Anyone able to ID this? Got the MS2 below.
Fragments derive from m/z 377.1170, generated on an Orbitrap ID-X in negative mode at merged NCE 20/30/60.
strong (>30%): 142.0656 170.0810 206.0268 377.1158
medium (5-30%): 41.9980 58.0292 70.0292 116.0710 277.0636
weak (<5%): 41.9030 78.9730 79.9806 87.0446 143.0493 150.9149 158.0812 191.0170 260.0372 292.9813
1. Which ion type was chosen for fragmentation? [M-H]-
2. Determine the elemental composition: C18H22N2O5S
3. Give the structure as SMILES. CC(C)(CNC(=O)CCNS(=O)(=O)c1ccc2ccccc2c1)C(=O)O
